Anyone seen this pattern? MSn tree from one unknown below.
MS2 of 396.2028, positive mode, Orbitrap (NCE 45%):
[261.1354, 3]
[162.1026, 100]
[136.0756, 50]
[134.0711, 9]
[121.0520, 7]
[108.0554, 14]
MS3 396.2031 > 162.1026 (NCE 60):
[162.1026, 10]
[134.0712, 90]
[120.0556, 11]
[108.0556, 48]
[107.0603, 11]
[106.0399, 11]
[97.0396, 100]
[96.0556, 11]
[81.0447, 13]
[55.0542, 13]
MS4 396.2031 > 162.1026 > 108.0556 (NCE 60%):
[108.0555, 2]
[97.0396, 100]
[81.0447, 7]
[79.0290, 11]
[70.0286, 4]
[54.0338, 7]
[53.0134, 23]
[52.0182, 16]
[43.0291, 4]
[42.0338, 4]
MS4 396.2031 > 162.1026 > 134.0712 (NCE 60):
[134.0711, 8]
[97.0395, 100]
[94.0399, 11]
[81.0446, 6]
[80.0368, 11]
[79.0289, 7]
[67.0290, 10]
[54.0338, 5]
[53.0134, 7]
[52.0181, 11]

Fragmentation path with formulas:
C21H26N5O3+ -(C12H14N2O3)-> C9H12N3+ -(C4H6)-> C5H6N3+
C21H26N5O3+ -(C12H14N2O3)-> C9H12N3+ -(C2H4)-> C7H8N3+
PRECURSOR_TYPE:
[M+H]+
Predicted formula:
C21H25N5O3
Predicted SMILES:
COc1ccccc1N1CC(C(=O)NC2CCCN(c3ncccn3)C2)CC1=O
